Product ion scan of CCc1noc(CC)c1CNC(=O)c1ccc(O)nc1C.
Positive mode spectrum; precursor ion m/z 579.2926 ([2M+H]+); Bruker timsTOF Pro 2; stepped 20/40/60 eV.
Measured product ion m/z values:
290.1508:100 = C15H20N3O3+ / 165.0662:6 = C8H9N2O2+ / 153.0667:9 = C7H9N2O2+ / 138.0931:3 = C8H12NO+
136.0400:14 = C7H6NO2+ / 126.0912:4 = C7H12NO+ / 110.0979:3 = C7H12N+ / 110.0608:6 = C6H8NO+
CCS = 259.6
